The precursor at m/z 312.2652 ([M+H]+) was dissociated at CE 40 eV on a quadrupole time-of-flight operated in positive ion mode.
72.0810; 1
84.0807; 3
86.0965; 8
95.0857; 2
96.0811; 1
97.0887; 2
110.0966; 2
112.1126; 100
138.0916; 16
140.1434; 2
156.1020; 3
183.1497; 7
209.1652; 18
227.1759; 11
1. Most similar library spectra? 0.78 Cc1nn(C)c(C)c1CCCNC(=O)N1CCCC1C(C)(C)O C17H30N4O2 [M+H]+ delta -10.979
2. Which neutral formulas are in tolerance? C17H33N3O2 (+2.1 ppm), C10H30FN9O (+7.0 ppm), C12H31F2N7 (-9.6 ppm), C15H32F3N3 (+9.9 ppm)
3. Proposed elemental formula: C17H33N3O2
4. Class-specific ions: 84.0807 = tetrahydropyridinium (piperidine type)
5. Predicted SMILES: CC(C)(O)C1CCCN1C(=O)NCC(C)(C)N1CCCCC1
